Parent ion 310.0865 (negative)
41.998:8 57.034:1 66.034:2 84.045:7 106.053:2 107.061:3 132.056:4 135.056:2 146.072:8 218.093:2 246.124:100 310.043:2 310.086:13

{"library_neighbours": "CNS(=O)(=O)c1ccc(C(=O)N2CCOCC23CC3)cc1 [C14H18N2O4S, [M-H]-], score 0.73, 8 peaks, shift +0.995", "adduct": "[M-H]-", "candidate_formulas": "C16H14ClN5 (0.0 ppm), C13H17N3O4S (-0.6 ppm), C10H15F2N3O6 (+2.8 ppm), C12H15FN5O2P (-3.1 ppm), C14H18NO5P (+4.9 ppm); 22 CHNOPSFCl formulas within 5 ppm", "formula": "C13H17N3O4S", "fragments": "84.045 C4H6NO-, 41.998 CNO-", "smiles": "CNS(=O)(=O)c1ccc(C(=O)N2CCOCC23CC3)cn1", "instrument": "Orbitrap ID-X", "collision_energy": "stepped or merged NCE 15/20/60"}
